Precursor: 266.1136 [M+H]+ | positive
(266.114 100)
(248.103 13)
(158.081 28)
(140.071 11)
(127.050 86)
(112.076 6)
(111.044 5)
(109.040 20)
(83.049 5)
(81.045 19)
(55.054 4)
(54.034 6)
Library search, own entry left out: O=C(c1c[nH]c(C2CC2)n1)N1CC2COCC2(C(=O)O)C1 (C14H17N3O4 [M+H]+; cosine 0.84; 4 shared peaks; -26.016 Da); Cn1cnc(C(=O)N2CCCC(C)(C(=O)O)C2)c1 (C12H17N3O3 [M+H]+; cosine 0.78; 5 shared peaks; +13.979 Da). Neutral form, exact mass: 265.1063. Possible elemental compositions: C12H15N3O4 (+0.3 ppm), C12H21ClFNS (-1.5 ppm), C7H16ClN7O2 (+3.5 ppm), C9H16FN3O5 (-4.1 ppm), C13H11N7 (-4.8 ppm); 6 CHNOPSFCl formulas within 5 ppm. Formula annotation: C12H15N3O4. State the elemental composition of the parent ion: C12H16N3O4+. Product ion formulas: 158.081 C7H12NO3+, 109.040 C5H5N2O+, 81.045 C4H5N2+. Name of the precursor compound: rac-(3aR,6aR)-5-(2-methyl-1H-imidazole-4-carbonyl)-hexahydro-1H-furo[3,4-c]pyrrole-3a-carboxylic acid. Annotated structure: [nH]1cc(C(=O)N2CC3COCC3(C(=O)O)C2)nc1C. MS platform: Orbitrap ID-X, MSn scans merged into one pseudo-MS2. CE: stepped or merged NCE 15/20/40/60.
